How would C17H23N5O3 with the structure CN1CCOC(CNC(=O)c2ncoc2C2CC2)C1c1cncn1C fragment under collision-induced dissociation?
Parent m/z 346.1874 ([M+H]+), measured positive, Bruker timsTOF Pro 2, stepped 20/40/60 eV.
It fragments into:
S over 30%: m/z 346.188 [C17H24N5O3+],289.130 [C14H17N4O3+],182.130 [C9H16N3O+],125.072 [C6H9N2O+],112.076 [C6H10NO+]
M 5 to 30%: m/z 194.130 [C10H16N3O+],136.040 [C7H6NO2+],109.077 [C6H9N2+],108.045 [C6H6NO+],96.069 [C5H8N2+],95.061 [C5H7N2+],83.061 [C4H7N2+]
CCS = 179.8
